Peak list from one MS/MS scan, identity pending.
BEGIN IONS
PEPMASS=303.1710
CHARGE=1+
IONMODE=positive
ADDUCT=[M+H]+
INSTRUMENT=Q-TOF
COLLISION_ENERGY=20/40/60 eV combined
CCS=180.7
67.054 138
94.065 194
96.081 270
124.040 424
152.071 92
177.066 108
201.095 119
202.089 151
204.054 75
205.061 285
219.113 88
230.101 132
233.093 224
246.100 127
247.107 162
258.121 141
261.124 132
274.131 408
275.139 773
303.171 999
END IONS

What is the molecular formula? C17H22N2O3. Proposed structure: CCOc1ccc(NC(=O)C2(C#N)CCCC2)cc1OCC.
